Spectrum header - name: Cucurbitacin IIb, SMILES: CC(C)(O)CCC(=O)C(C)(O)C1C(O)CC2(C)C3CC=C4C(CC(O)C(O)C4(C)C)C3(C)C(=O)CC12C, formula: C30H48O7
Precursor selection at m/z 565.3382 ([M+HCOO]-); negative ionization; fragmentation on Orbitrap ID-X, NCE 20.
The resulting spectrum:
mz: 44.9976; i: 2
mz: 59.0132; i: 4
mz: 159.1018; i: 4
mz: 387.2541; i: 7
mz: 501.3222; i: 51
mz: 519.3327; i: 100
